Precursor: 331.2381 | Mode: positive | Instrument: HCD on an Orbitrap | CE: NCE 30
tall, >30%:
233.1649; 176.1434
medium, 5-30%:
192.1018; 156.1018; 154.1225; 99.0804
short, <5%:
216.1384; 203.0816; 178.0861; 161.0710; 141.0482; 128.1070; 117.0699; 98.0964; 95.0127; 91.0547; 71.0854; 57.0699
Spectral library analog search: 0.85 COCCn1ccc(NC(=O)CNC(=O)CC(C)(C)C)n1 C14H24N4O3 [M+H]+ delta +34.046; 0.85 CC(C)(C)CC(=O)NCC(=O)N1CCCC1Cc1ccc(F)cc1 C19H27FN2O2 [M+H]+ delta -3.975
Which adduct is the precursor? [M+H]+
What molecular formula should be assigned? C20H30N2O2
Which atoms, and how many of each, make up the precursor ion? C20H31N2O2+
Which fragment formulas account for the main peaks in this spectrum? 233.1649 C14H21N2O+, 176.1434 C12H18N+, 99.0804 C6H11O+
Substructure-indicative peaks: 57.0699 = butyl cation
Candidate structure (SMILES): CC(C)(C)CC(=O)NCC(=O)N1CCCC1CCc1ccccc1
